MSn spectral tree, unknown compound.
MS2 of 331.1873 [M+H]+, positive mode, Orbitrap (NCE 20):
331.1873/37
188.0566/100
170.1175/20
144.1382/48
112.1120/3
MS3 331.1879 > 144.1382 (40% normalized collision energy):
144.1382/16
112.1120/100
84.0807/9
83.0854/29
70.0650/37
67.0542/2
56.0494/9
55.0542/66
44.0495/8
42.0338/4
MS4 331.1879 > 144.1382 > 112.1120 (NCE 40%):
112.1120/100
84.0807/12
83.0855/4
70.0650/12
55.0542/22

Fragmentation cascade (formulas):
C16H23N6O2+ -(C8H5N5O)-> C8H18NO+ -(CH4O)-> C7H14N+
- MolecularFormula: C16H22N6O2
- In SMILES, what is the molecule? COCC1(C)CCN(C(=O)Nc2cnn(-c3ncccn3)c2)CC1
